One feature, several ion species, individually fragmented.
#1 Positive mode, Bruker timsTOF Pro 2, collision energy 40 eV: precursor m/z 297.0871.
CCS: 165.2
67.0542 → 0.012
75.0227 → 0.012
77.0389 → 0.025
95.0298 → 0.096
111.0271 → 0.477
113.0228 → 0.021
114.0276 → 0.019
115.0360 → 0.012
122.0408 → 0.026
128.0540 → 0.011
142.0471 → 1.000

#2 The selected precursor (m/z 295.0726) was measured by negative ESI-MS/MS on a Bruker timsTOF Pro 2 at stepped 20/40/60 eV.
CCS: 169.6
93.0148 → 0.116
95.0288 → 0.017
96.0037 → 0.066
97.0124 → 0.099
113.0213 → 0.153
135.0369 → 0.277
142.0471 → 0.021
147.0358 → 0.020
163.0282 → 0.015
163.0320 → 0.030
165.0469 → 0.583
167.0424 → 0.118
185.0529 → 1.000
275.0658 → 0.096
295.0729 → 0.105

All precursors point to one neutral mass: 296.0798 from 297.0871 as [M+H]+; 296.0799 from 295.0726 as [M-H]-.
FORMULA	C14H14F2N2OS
FRAGMENTS	from the [M+H]+ precursor, 142.0471 C7H6F2N+
SMILES	c1(NCC(=O)NCCc2cccs2)cc(F)ccc1F
